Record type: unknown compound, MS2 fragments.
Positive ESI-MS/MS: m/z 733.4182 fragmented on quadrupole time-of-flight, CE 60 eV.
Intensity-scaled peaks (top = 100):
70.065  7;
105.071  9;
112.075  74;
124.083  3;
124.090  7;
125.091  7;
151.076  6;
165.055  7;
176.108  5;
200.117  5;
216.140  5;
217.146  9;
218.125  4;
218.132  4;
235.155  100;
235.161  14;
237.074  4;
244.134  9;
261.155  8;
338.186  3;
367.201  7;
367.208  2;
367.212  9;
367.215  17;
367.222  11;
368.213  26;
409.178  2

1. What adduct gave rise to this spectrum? [2M+H]+
2. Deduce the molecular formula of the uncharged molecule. C21H26N4O2
3. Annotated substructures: amide; benzene ring; piperidine; pyrazole
4. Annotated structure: O=C(CCc1ccccc1)N1CCC(C(=O)N2CCc3[nH]ncc3C2)CC1
5. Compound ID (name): 3-phenyl-1-(4-{1H,4H,5H,6H,7H-pyrazolo[4,3-c]pyridine-5-carbonyl}piperidin-1-yl)propan-1-one
